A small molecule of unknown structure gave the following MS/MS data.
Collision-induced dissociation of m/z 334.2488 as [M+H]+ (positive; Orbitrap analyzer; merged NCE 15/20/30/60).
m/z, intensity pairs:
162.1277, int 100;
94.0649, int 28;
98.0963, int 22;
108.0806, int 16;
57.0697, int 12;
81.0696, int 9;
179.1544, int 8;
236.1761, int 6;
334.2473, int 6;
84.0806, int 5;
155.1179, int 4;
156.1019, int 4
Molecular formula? C19H31N3O2
What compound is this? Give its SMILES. Cn1cccc1C1CCCCCN1C(=O)CNC(=O)CC(C)(C)C
